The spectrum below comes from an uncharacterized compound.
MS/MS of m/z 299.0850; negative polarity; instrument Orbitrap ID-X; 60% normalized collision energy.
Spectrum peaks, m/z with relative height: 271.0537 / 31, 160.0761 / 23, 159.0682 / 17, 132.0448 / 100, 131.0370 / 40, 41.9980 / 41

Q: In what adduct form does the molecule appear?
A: [M-H]-
Q: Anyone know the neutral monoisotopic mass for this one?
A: 300.0932
Q: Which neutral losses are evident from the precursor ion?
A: C2H4 (ethylene) to 271.0537
Q: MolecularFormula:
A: C16H16N2O2S
Q: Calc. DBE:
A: 10
Q: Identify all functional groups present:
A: amide; lactam; benzene ring; thiophene
Q: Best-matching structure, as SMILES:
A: CCN1C(=O)Cc2cc(C(=O)NCc3cccs3)ccc21
Q: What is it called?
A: 1-ETHYL-2-OXO-N-[(THIOPHEN-2-YL)METHYL]-2,3-DIHYDRO-1H-INDOLE-5-CARBOXAMIDE
